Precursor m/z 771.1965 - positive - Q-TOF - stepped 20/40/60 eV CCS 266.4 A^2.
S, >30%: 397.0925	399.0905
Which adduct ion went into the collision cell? [2M+Na]+
Which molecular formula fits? C19H19ClN2O4
What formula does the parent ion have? C38H38Cl2N4NaO8+
Peak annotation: 397.0925 C19H19ClN2NaO4+
